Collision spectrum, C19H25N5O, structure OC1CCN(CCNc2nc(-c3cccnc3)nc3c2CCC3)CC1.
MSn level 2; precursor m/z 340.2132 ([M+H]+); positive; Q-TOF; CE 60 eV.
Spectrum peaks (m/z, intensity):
65.039  5
92.049  7
105.045  10
110.097  5
128.107  16
135.092  3
169.077  3
196.088  100
212.118  5
225.114  9
237.114  5
239.130  66
